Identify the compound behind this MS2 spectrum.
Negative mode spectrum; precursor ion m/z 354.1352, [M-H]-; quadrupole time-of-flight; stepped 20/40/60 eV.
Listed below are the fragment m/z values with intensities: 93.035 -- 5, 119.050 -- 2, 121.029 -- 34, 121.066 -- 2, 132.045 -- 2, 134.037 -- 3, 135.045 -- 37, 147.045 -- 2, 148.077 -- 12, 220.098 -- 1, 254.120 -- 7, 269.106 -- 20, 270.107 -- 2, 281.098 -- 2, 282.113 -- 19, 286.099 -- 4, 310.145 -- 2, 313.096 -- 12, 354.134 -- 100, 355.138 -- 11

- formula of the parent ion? C20H20NO5-
- Can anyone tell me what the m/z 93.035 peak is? C6H5O-
- Which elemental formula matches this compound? C20H21NO5
- Elucidated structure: O=C(CCc1ccc2c(c1)OCCCO2)NCc1cccc(C(=O)O)c1
